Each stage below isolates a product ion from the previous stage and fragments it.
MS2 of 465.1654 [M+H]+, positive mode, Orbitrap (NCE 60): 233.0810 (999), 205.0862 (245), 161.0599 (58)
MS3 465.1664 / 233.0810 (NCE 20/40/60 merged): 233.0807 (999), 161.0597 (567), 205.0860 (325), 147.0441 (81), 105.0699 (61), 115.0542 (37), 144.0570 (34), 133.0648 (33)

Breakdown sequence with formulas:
C25H25N2O7+, minus C12H12N2O3 gives C13H13O4+
Q: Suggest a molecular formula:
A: C25H24N2O7
Q: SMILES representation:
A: COc1cc2oc(=O)c(CC(=O)NC(Cc3c[nH]c4ccccc34)C(=O)O)c(C)c2cc1OC
